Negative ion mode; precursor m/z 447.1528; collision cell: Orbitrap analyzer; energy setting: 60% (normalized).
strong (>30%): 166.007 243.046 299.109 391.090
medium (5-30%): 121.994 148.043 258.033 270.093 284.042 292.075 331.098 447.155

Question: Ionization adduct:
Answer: [M-H]-
Question: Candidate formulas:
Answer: C21H28N4O3S2 (-0.5 ppm), C18H32ClF3N2OS2 (+0.9 ppm), C13H30ClFN8O2S2 (-1.1 ppm), C21H22F6N2O2 (+3.4 ppm), C15H24F4N4O7 (+4.4 ppm); 123 CHNOPSFCl formulas within 5 ppm
Question: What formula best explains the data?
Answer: C21H28N4O3S2
Question: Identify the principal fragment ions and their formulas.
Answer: 391.090 C17H19N4O3S2-, 331.098 C16H17N3O3S-, 148.043 C5H10NO2S-
Question: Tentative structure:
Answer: CC(C)(C)n1nc2c(c1NC(=O)c1ccc(S(=O)(=O)N3CCCCC3)cc1)CSC2
